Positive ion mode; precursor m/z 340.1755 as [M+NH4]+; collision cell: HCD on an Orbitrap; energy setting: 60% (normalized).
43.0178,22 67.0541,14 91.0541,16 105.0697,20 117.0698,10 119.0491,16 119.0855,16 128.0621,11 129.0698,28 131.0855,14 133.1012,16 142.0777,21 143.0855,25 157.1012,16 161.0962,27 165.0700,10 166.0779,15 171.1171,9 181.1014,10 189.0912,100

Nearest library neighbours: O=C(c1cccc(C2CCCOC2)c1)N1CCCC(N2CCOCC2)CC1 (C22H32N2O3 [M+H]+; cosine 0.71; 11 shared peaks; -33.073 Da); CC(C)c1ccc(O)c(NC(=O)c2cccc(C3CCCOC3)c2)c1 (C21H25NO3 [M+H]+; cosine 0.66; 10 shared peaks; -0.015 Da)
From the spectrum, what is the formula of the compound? C17H22O6
Class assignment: Terpene lactones
Suggested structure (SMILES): C=C1CCC2C(OC(=O)C2(O)COC(C)=O)C2C(=C)C(O)CC12
Any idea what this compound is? Solstitialin A 13-acetate
Where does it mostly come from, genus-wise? Centaurea
